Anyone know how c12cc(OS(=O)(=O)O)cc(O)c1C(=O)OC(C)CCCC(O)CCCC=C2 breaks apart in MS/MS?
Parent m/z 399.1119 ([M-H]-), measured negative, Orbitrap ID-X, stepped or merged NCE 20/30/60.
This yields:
96.960 73 HO4S-
148.053 8
174.032 10
275.164 16 C17H23O3-
301.143 12 C18H21O4-
319.153 100 C18H23O5-
355.120 16 C17H23O6S-
399.110 61 C18H23O8S-
